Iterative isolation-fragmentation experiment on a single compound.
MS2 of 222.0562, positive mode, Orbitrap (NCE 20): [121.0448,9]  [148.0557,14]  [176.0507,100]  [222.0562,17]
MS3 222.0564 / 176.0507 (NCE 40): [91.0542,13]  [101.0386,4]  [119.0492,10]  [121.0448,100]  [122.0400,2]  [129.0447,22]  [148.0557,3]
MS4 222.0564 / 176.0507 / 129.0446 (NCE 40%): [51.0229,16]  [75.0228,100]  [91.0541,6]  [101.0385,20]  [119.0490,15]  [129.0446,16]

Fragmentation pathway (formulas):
C11H9FNO3+, minus CH2O2 gives C10H7FNO+
In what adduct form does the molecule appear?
[M+H]+
Molecular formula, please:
C11H8FNO3
SMILES:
O=C(O)Cc1coc(-c2ccc(F)cc2)n1
Title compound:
2-[2-(4-fluorophenyl)-1,3-oxazol-4-yl]acetic acid
